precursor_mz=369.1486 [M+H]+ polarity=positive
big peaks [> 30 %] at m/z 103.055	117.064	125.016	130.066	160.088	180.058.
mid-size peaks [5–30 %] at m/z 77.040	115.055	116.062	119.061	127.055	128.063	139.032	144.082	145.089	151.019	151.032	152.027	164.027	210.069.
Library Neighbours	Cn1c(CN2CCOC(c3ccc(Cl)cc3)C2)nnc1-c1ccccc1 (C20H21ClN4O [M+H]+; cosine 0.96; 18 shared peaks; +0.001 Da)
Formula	C20H21ClN4O
Smiles	Cn1c(CN2CCOC(c3cccc(Cl)c3)C2)nnc1-c1ccccc1
Instrument	Bruker timsTOF Pro 2
Collision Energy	60 eV
Ccs	186.7
